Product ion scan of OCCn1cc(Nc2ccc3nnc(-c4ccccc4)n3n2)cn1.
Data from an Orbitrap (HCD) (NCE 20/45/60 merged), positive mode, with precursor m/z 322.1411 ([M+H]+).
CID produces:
45.0335; 37% (C2H5O+) / 54.0337; 28% / 72.0442; 17% / 82.0399; 3% (C3H4N3+) / 99.0552; 11%
119.0603; 4% / 126.0661; 7% (C5H8N3O+) / 164.0819; 3% / 197.0822; 13% (C11H9N4+) / 263.1042; 6%
322.1407; 100% (C16H16N7O+)
